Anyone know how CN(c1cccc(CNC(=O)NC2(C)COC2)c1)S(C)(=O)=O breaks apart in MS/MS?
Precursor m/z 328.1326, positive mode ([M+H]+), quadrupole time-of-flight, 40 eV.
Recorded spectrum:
120.081: 1.000 "C8H10N+"; 218.129: 0.950 "C12H16N3O+"; 198.059: 0.535 "C9H12NO2S+"; 119.074: 0.317 "C8H9N+"; 248.140: 0.134 "C13H18N3O2+"; 118.066: 0.115 "C8H8N+"; 162.079: 0.098 "C9H10N2O+"; 78.047: 0.059 "C6H6+"; 91.055: 0.032 "C7H7+"; 328.133: 0.030 "C14H22N3O4S+"; 134.084: 0.026 "C8H10N2+"
